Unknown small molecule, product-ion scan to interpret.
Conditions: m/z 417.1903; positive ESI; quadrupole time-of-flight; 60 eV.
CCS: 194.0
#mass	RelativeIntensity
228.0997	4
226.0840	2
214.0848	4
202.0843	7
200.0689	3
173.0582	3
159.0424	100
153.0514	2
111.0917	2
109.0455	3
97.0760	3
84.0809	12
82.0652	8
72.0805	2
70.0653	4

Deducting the [M+H]+ adduct from the precursor gives 417.1903 - 1.0073 = 416.1830 Da.
Mass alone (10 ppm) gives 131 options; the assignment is C22H23F3N4O, error +1.5 ppm, RDBE 12.
Key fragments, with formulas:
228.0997 C12H13F3N+, loss of C10H11N3O
214.0848 C11H11F3N+, loss of C11H13N3O
202.0843 C10H11F3N+, loss of C12H13N3O
159.0424 C8H6F3+, loss of C14H18N4O
84.0809 C5H10N+, loss of C17H14F3N3O
82.0652 C5H8N+, loss of C17H16F3N3O
70.0653 C4H8N+, loss of C18H16F3N3O
Putative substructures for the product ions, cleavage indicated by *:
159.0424 *Cc1ccc(C(F)(F)F)cc1
Answer: 1-[(3-phenyl-1,2,4-oxadiazol-5-yl)methyl]-4-{[4-(trifluoromethyl)phenyl]methyl}-1,4-diazepane; C22H23F3N4O; FC(F)(F)c1ccc(CN2CCCN(Cc3nc(-c4ccccc4)no3)CC2)cc1
